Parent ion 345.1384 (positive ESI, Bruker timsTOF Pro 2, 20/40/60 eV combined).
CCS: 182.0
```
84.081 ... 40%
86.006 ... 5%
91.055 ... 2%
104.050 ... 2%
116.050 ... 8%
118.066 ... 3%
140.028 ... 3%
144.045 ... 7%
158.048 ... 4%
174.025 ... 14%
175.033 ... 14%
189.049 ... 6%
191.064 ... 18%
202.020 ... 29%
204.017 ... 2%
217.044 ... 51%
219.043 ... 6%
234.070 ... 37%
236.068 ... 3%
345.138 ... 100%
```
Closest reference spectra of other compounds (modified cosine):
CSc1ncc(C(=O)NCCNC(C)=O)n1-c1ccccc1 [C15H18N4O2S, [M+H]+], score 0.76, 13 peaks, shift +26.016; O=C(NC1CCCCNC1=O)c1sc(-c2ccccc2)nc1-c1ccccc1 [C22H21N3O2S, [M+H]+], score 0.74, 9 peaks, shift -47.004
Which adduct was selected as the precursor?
[M+H]+
Possible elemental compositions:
C17H20N4O2S (+1.2 ppm), C16H24O6S (+5.1 ppm), C15H30Cl2O2S (-9.4 ppm); 72 CHNOPSFCl formulas within 10 ppm
Chemical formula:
C17H20N4O2S
SMILES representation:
CSc1ncc(C(=O)NC2CCCCNC2=O)n1-c1ccccc1
Assigned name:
2-(methylsulfanyl)-N-(2-oxoazepan-3-yl)-1-phenyl-1H-imidazole-5-carboxamide
